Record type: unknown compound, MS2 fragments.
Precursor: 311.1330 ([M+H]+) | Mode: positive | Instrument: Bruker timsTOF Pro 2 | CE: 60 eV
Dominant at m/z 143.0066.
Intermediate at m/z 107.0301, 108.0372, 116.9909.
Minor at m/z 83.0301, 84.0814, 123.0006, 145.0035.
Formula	C16H20ClFN2O
Smiles	O=C1CC(C2CCCCN2Cc2cc(F)ccc2Cl)CN1
